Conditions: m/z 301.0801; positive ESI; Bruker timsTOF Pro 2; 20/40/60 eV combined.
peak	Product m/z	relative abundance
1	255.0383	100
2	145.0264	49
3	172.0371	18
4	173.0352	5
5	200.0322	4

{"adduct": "[M+H]+", "candidate_formulas": "C13H11F3N2O3 (+2.2 ppm), C8H14F2N4O4S (+8.1 ppm), C9H18Cl2N4O3 (-9.2 ppm); 55 CHNOPSFCl formulas within 10 ppm", "formula": "C13H11F3N2O3", "fragments": "255.0383 C11H6F3N2O2+; 145.0264 C7H4F3+", "groups": "ester, benzene ring, pyrazole, trifluoromethyl", "smiles": "CCOC(=O)c1nn(-c2cccc(C(F)(F)F)c2)cc1O", "name": "ethyl 4-hydroxy-1-[3-(trifluoromethyl)phenyl]-1H-pyrazole-3-carboxylate"}
